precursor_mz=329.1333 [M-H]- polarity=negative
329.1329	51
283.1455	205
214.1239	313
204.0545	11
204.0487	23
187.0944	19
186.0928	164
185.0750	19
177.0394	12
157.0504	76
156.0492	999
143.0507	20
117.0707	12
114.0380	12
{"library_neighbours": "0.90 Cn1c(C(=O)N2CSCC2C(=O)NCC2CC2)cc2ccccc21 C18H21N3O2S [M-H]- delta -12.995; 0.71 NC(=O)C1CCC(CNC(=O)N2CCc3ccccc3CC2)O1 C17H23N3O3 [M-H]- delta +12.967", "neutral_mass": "330.1402", "formula": "C18H22N2O2S", "groups": "amide, thioether, benzene ring", "smiles": "O=C(NCC1CC1)C1CSCN1C(=O)C1CC1c1ccccc1", "instrument": "Bruker timsTOF Pro 2", "collision_energy": "20/40/60 eV combined", "ccs": "179.2"}
